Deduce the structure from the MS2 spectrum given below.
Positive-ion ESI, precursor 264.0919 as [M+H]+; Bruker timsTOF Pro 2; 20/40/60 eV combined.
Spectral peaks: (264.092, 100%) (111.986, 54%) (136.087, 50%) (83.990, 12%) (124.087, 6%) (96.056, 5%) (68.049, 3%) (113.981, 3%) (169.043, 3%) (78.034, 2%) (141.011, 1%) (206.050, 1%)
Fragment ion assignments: 136.087 C7H10N3+, 124.087 C6H10N3+, 111.986 C4H2NOS+, 96.056 C4H6N3+, 83.990 C3H2NS+. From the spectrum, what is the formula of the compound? C11H13N5OS. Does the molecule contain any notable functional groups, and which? amide; thiazole. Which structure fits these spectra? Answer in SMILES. Cc1nnc(CNC(=O)c2cscn2)n1C1CC1.
